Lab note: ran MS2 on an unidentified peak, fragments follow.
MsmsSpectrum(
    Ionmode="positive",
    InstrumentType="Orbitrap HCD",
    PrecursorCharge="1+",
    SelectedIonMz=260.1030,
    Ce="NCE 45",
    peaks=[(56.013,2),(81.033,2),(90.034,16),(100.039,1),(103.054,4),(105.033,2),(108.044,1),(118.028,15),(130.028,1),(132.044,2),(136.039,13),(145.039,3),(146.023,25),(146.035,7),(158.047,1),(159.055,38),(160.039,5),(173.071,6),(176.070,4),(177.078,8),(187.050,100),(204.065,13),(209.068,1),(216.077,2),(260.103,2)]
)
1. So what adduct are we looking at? [M+H]+
2. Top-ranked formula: C13H13N3O3
3. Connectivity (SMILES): Cc1nnc(-c2cccc(C(=O)N3CC(O)C3)c2)o1
